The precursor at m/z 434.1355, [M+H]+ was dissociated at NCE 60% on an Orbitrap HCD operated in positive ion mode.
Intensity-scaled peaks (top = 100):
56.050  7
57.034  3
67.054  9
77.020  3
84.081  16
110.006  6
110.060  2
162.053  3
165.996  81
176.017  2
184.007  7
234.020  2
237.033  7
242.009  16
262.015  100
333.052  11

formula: C18H22F3N3O4S
smiles: CCn1c(=O)c2c(C)c(C(=O)N3CCC(O)CC3)sc2n(CCC(F)(F)F)c1=O
